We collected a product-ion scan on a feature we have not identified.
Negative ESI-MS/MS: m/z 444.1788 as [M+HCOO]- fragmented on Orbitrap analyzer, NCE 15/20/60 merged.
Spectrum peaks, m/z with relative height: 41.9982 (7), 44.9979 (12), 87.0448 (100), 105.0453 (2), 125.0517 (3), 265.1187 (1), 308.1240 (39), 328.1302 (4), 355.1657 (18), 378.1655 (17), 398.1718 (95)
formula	C18H26FN3O6
name	Mericitabine
smiles	CC(C)C(=O)OCC1OC(n2ccc(N)nc2=O)C(C)(F)C1OC(=O)C(C)C
